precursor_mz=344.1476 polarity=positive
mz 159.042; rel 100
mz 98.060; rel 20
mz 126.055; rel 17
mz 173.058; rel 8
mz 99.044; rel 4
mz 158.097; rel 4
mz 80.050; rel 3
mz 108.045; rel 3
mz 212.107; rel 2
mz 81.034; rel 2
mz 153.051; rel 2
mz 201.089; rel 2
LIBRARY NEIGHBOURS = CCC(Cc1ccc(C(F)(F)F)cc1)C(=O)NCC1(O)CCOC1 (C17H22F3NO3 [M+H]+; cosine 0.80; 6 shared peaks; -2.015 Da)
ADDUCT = [M+H]+
CANDIDATE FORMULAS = C17H20F3NO3 (+2.3 ppm), C13H27FNO4PS (+6.1 ppm), C12H27ClN3O4P (-7.1 ppm), C13H27Cl2N3O3 (-7.6 ppm), C16H26NO3PS (+9.4 ppm); 54 CHNOPSFCl formulas within 10 ppm
FORMULA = C17H20F3NO3
FRAGMENTS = 173.058 C9H8F3+, 158.097 C11H12N+, 126.055 C6H8NO2+, 99.044 C5H7O2+, 98.060 C5H8NO+, 80.050 C5H6N+
GROUPS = carboxylic acid, amide, benzene ring, trifluoromethyl
SMILES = CC(C)(CNC(=O)C1CCC1C(=O)O)c1ccc(C(F)(F)F)cc1
NAME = rac-(1R,2S)-2-({2-methyl-2-[4-(trifluoromethyl)phenyl]propyl}carbamoyl)cyclobutane-1-carboxylic acid
INSTRUMENT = Bruker timsTOF Pro 2
COLLISION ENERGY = 40 eV
CCS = 176.2
